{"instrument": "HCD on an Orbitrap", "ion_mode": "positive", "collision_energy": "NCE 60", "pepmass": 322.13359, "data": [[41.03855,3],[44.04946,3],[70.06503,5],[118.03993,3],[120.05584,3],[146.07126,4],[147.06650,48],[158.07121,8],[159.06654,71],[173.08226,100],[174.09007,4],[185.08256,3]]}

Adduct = [M+H]+
Precursor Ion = C14H20N5O2S+
Formula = C14H19N5O2S
Smiles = C1(CN(C)S(=O)(=O)C2CC2)CN(c2ccc3nccn3n2)C1
